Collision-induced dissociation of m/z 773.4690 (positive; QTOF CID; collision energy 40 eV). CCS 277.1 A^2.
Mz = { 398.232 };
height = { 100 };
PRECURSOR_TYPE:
[2M+Na]+
Assigned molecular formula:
C22H33NO4
Report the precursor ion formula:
C44H66N2NaO8+
How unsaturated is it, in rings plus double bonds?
7
